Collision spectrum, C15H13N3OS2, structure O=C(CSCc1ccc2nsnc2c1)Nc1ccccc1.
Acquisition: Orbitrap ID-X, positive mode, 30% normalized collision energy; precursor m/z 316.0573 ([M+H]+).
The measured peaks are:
94.0646=24 (C6H8N+), 106.0645=3 (C7H8N+), 149.0163=100 (C7H5N2S+), 155.0267=5, 179.0851=6, 195.0039=4 (C8H7N2S2+), 242.0743=4
